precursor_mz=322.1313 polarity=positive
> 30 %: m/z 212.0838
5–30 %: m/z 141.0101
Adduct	[M+H]+
Formula	C16H20ClN3O2
Smiles	CC(C)C(NCc1cccc(O)c1Cl)c1nc(C2CC2)no1
Instrument	Orbitrap ID-X
Collision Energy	20% (normalized)
